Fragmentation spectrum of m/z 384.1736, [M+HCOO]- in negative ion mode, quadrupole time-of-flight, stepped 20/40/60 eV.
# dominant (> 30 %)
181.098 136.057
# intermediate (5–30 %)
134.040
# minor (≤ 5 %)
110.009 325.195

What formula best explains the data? C17H23F2N3O2
Major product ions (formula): 181.098 C9H13N2O2-; 136.057 C8H7FN-; 134.040 C8H5FN-
Annotated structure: NC(=O)CN(CC(=O)NCCc1c(F)cccc1F)C1CCCC1
